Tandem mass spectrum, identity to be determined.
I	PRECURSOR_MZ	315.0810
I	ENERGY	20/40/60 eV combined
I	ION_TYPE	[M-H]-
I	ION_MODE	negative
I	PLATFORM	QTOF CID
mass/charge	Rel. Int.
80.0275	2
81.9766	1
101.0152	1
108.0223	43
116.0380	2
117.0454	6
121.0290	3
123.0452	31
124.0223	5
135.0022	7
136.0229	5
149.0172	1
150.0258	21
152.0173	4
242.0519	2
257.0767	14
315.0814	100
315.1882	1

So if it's [M-H]-, the molecule itself is 315.0810 + 1.0073 = 316.0883 Da.
Formula: C16H16N2O3S, +0.4 ppm, RDBE 10 (one of 66 candidates at 10 ppm).
Formulas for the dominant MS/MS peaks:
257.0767 C14H13N2OS-, loss of C2H2O2
150.0258 C7H6N2S-, loss of C9H9O3
136.0229 C7H6NS-, loss of C9H9NO3
135.0022 C6H3N2S-, loss of C10H12O3
124.0223 C6H6NS-, loss of C10H9NO3
123.0452 C7H7O2-, loss of C9H8N2OS
108.0223 C6H4O2-, loss of C10H11N2OS
These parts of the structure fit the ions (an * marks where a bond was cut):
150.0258 *Nc1sc(CC)cc1C#N
136.0229 *c1sc(CC)cc1C#N
135.0022 *Cc1cc(C#N)c(N*)s1
124.0223 *Nc1sc(CC)cc1*
Spectrum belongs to N-(3-cyano-5-ethylthiophen-2-yl)-2-(3-methoxyphenoxy)acetamide (C16H16N2O3S); structure given as CCc1cc(C#N)c(NC(=O)COc2cccc(OC)c2)s1.
